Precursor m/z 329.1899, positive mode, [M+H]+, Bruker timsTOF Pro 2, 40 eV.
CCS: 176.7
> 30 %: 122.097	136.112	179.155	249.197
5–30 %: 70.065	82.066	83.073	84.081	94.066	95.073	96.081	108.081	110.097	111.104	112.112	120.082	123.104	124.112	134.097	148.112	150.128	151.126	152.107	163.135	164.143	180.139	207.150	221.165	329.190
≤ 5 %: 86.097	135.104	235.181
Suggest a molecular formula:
C16H28N2O3S
What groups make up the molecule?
amide; tertiary amine; piperidine
Output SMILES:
CC(C)(C(=O)N1CCC2C(CCCN2C2CC2)C1)S(C)(=O)=O
Title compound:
1-(1-cyclopropyl-decahydro-1,6-naphthyridin-6-yl)-2-methanesulfonyl-2-methylpropan-1-one
